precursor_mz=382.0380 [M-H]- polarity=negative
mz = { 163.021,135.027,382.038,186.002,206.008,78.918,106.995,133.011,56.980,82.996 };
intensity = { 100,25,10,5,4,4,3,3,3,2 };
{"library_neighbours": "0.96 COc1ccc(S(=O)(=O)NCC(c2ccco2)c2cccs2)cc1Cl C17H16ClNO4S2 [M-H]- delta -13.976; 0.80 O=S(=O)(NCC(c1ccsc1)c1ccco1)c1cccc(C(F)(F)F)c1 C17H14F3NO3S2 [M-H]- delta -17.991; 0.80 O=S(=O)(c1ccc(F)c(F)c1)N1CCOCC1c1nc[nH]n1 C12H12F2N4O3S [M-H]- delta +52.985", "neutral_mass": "383.0461", "formula": "C17H15F2NO3S2", "name": "1-(2,5-difluorophenyl)-N-[2-(furan-2-yl)-2-(thiophen-2-yl)ethyl]methanesulfonamide", "smiles": "o1cccc1C(CNS(=O)(=O)Cc1cc(F)ccc1F)c1cccs1", "instrument": "Orbitrap ID-X", "collision_energy": "merged NCE 20/30/60"}
